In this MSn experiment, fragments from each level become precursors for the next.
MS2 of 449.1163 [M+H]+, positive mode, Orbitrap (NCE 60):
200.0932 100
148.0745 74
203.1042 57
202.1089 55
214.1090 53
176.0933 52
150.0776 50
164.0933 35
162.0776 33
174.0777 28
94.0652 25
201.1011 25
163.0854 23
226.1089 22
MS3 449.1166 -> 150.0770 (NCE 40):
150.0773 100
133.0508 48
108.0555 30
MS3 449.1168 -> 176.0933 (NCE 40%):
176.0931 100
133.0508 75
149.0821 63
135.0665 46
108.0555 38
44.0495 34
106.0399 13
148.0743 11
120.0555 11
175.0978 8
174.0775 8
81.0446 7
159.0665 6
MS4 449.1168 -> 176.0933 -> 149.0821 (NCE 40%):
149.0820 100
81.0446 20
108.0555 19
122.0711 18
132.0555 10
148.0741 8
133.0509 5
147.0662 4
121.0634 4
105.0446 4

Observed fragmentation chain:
C19H22ClN6O3S+ -(C13H14ClNO3S)-> C6H8N5+
C19H22ClN6O3S+ -(C11H12ClNO3S)-> C8H10N5+ -(CHN)-> C7H9N4+
{"formula": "C19H21ClN6O3S", "smiles": "COc1ccc(Cl)cc1S(=O)(=O)N1CC2CN(c3ncnc4c3ncn4C)CC2C1"}
